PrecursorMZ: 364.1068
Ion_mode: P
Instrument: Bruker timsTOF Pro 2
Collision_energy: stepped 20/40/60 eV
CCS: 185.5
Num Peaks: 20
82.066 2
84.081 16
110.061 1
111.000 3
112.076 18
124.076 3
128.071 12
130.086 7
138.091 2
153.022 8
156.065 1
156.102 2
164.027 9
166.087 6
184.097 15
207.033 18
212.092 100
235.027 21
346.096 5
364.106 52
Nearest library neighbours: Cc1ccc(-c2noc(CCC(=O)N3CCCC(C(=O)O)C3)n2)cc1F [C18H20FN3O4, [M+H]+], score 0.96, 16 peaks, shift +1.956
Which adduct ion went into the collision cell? [M+H]+
Possible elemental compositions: C17H18ClN3O4 (+2.6 ppm), C8H14F5N9S (-4.9 ppm), C12H15F6N3O3 (-6.2 ppm); 109 CHNOPSFCl formulas within 10 ppm
Assigned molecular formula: C17H18ClN3O4
Hallmark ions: 84.081 = tetrahydropyridinium (piperidine type)
Groups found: carboxylic acid, amide, benzene ring, piperidine, aryl chloride
Structure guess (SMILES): O=C(O)C1CCCN(C(=O)CCc2nc(-c3ccc(Cl)cc3)no2)C1
